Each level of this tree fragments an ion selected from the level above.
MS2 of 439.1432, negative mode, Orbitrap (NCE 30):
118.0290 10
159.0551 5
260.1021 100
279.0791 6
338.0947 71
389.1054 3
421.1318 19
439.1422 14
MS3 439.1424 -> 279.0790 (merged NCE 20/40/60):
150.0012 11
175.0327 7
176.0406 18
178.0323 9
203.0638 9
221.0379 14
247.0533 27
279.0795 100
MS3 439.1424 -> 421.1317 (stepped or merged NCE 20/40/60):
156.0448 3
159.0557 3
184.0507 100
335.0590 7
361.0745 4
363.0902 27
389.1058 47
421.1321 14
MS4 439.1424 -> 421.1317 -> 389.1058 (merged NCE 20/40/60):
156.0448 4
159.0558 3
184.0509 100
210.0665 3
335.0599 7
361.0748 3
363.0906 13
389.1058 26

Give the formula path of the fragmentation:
C22H23N4O4S- -(H2O)-> C22H21N4O3S- -(CH4O)-> C21H17N4O2S-
ADDUCT: [M-H]-
FORMULA: C22H24N4O4S
SMILES: N(C(=O)c1cc(-c2ccccc2O)n[nH]1)c1sc2c(c1C(=O)NCCOC)CCCC2
